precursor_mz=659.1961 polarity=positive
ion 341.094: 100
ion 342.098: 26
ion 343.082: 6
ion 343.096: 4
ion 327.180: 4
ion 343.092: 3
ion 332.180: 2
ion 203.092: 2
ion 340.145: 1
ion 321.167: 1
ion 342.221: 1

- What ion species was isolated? [2M+Na]+
- Deduce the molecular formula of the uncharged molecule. C16H18N2O3S
- Calculate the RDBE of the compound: 9
- Which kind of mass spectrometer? Bruker timsTOF Pro 2
- Collision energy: 40 eV
- CCS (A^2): 256.5
